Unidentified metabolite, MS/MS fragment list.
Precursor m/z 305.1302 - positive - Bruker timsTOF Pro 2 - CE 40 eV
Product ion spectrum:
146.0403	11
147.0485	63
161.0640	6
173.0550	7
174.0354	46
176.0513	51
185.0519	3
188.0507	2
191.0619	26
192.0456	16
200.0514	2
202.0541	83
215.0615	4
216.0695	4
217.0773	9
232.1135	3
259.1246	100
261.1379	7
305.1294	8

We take [M+H]+, so the intact neutral weighs 305.1302 - 1.0073 = 304.1229 Da.
Of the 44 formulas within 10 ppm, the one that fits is C16H17FN2O3 (+2.0 ppm, RDBE 9).
Formulas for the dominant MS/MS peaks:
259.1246 C15H16FN2O+, loss of formic acid (or H2O + CO) (CH2O2)
202.0541 C11H7FN2O+, loss of C5H11O2
191.0619 C10H8FN2O+, loss of C6H10O2
176.0513 C10H7FNO+, loss of C6H11NO2
174.0354 C10H5FNO+, loss of C6H13NO2
147.0485 C9H6FN+, loss of C7H12NO3
146.0403 C9H5FN+, loss of C7H13NO3
Explained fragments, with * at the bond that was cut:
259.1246 *C(CC(C)C)NC(=O)c1ccc(F)c2ccncc12
202.0541 *C(*)NC(=O)c1ccc(F)c2ccncc12
191.0619 *NC(=O)c1ccc(F)c2ccncc12
176.0513 *C(=O)c1ccc(F)c2ccncc12
Conclusion: 2-[(5-fluoroisoquinolin-8-yl)formamido]-4-methylpentanoic acid, C16H17FN2O3, CC(C)CC(NC(=O)c1ccc(F)c2ccncc12)C(=O)O.
Chiral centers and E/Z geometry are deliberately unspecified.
